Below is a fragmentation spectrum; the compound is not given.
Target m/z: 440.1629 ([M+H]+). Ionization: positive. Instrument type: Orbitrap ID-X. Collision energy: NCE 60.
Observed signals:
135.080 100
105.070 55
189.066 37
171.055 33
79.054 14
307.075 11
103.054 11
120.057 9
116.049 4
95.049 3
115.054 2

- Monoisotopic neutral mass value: 439.1566
- Annotated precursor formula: C23H26N3O4S+
- Assignment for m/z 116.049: C8H6N+
- Lost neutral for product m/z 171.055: C13H19NO3S
- Formula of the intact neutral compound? C23H25N3O4S
- Unsaturation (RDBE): 13
- Structure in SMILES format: COc1ccc(CCNC(=O)c2cc(-c3ccccc3)n(C3CCS(=O)(=O)C3)n2)cc1
